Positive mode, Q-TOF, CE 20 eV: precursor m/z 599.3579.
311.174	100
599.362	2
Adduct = [2M+Na]+
Formula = C17H24N2O2
